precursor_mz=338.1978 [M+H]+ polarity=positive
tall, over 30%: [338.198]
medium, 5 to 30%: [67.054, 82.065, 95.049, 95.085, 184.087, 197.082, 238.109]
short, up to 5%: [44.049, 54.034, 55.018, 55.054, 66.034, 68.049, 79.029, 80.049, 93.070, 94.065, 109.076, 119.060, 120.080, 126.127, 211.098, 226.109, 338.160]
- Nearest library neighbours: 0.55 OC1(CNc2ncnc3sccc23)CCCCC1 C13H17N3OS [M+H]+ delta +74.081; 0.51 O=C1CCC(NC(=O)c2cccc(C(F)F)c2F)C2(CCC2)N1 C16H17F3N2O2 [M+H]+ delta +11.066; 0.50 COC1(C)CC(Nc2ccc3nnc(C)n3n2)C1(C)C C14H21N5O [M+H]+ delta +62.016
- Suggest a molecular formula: C19H23N5O
- SMILES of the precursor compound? c1cc(N(C)CC2CCCCC2O)nn2c(-c3ccccc3)nnc12
- Instrument: Orbitrap ID-X
- Energy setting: NCE 20/60 merged
